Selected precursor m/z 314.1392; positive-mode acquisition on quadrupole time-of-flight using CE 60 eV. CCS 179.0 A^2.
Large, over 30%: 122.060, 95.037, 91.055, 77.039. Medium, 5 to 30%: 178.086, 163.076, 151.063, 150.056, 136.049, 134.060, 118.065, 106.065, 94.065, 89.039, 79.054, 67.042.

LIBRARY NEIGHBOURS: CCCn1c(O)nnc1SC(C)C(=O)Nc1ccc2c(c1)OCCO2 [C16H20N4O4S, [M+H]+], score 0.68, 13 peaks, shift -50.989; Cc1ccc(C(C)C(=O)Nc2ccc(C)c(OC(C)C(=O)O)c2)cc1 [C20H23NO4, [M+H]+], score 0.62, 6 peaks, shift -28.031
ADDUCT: [M+H]+
NEUTRAL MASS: 313.1314
CANDIDATE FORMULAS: C18H19NO4 (+1.6 ppm), C12H20N5O3P (+4.9 ppm), C12H24ClNO6 (+8.6 ppm); 37 CHNOPSFCl formulas within 10 ppm
FORMULA: C18H19NO4
SMILES: Cc1ccc(OC(C)C(=O)Nc2ccc3c(c2)OCCO3)cc1
